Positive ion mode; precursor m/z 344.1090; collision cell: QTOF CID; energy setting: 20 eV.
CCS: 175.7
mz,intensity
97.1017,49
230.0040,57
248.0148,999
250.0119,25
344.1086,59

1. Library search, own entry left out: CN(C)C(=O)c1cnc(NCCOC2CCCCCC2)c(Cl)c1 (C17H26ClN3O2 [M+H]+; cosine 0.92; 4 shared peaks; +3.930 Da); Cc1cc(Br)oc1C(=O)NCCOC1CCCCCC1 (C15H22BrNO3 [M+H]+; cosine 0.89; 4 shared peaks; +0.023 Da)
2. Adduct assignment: [M+H]+
3. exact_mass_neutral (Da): 343.1009
4. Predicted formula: C16H22ClNO3S
5. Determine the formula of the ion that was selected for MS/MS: C16H23ClNO3S+
6. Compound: 2-(2-chlorobenzenesulfonyl)-N-methyl-N-(2-methylcyclohexyl)acetamide
7. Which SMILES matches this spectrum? CC1CCCCC1N(C)C(=O)CS(=O)(=O)c1ccccc1Cl
